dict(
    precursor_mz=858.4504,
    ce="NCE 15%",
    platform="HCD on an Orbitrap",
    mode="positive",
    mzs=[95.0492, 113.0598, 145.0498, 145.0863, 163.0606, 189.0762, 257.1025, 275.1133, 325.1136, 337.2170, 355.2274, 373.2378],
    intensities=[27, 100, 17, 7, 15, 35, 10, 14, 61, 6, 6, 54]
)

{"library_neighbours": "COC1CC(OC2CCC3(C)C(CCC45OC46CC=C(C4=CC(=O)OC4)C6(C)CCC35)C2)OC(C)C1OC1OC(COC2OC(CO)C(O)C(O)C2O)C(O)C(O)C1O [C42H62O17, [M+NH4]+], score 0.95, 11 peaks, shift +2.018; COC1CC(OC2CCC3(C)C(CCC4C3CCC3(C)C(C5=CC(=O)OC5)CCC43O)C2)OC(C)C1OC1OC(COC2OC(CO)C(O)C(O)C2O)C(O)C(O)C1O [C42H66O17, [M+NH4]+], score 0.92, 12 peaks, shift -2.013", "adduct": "[M+NH4]+", "neutral_mass": "840.4144", "formula": "C42H64O17", "precursor_ion": "C42H68NO17+", "smiles": "COC1CC(OC2CCC3(C)C(=CCC4C3CCC3(C)C(C5=CC(=O)OC5)CCC43O)C2)OC(C)C1OC1OC(COC2OC(CO)C(O)C(O)C2O)C(O)C(O)C1O"}
